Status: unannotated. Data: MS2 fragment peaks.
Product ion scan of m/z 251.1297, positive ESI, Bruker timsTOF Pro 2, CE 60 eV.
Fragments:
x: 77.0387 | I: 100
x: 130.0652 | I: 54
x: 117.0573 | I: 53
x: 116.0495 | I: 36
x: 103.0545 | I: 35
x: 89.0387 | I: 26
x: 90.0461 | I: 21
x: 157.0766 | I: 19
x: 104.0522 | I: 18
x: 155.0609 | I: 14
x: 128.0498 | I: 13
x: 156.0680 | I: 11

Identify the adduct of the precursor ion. [M+H]+
For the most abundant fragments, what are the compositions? 157.0766 C10H9N2+, 156.0680 C10H8N2+, 155.0609 C10H7N2+, 128.0498 C9H6N+, 77.0387 C6H5+
Loss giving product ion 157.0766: C5H6N2
Do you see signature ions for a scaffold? 77.0387 = phenyl
Suggest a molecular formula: C15H14N4
Determine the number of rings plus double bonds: 11
Please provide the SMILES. c1ccc(-n2ccc(CNc3cccnc3)n2)cc1
